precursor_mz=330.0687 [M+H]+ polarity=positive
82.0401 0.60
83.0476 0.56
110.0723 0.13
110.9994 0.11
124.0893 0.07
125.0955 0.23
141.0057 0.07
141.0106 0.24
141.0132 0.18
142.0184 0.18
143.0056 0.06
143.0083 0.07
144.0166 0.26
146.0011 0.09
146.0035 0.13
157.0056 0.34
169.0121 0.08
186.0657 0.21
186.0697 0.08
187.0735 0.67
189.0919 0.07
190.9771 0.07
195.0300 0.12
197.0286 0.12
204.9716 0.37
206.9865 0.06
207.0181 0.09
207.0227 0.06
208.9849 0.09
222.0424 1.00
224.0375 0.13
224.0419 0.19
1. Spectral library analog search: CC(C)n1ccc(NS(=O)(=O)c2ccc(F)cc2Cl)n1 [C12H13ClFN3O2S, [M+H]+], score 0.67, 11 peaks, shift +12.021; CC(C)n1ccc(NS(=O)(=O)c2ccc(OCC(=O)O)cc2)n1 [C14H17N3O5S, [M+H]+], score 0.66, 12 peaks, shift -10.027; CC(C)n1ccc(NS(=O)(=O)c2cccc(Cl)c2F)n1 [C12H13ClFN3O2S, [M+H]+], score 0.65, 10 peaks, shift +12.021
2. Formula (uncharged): C13H16ClN3O3S
3. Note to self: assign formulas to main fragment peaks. 141.0106 C7H6ClO+; 110.9994 C6H4Cl+; 110.0723 C5H8N3+; 82.0401 C3H4N3+
4. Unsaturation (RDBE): 7
5. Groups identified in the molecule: methoxy; sulfonamide; benzene ring; pyrazole; aryl chloride
6. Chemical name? 3-chloro-4-methoxy-N-[1-(propan-2-yl)-1H-pyrazol-3-yl]benzene-1-sulfonamide
7. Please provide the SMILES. COc1ccc(S(=O)(=O)Nc2ccn(C(C)C)n2)cc1Cl
8. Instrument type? Bruker timsTOF Pro 2
9. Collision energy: 40 eV
10. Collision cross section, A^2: 176.0
